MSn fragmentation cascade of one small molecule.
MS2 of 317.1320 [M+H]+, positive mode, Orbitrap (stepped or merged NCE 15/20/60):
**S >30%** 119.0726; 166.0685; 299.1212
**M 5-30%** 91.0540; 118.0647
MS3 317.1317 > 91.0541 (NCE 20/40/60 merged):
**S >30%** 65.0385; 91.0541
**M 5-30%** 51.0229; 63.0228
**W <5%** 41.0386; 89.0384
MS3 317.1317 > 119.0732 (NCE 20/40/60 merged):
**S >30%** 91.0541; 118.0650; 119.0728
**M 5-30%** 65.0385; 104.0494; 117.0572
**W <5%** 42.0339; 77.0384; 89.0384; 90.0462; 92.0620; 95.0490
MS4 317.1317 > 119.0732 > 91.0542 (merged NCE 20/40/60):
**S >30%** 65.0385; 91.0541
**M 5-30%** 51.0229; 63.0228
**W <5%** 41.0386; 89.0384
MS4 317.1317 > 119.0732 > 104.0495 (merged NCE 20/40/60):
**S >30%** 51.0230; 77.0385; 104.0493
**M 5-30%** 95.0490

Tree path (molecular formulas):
C17H21N2O2S+ -(C10H14N2O2S)-> C7H7+
C17H21N2O2S+ -(C9H12NO2S)-> C8H9N+ -(CH2N)-> C7H7+
C17H21N2O2S+ -(C9H12NO2S)-> C8H9N+ -(CH3)-> C7H6N+
Q: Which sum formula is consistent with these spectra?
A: C17H20N2O2S
Q: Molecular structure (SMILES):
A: CSc1ccc(C(O)CNC(=O)NCc2ccccc2)cc1
